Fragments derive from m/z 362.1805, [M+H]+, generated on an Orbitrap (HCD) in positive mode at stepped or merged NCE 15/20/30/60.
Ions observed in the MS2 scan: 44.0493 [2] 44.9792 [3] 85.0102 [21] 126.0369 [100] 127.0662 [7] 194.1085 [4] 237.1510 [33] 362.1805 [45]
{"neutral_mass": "361.1736", "precursor_ion": "C18H25FN5S+", "formula": "C18H24FN5S", "groups": "tertiary amine; pyrrolidine; thiazole; pyrimidine; aryl fluoride", "smiles": "CCc1ncnc(N2CC3CN(Cc4sc(C)nc4C)CC3C2)c1F"}
